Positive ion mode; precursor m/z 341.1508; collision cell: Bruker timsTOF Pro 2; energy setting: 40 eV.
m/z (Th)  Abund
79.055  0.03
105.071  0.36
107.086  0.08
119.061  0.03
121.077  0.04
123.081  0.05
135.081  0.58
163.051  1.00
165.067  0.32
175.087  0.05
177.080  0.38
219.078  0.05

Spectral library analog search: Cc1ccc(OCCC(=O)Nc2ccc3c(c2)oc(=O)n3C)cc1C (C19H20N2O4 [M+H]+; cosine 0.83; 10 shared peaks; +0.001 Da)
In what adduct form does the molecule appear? [M+H]+
Formulas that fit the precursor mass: C19H20N2O4 (+3.6 ppm), C14H21ClN6O2 (+6.1 ppm), C12H25FN4O2S2 (+9.5 ppm); 61 CHNOPSFCl formulas within 10 ppm
Elemental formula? C19H20N2O4
Structural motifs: amide, benzene ring
In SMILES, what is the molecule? Cc1cccc(OCCC(=O)Nc2ccc3c(c2)oc(=O)n3C)c1C
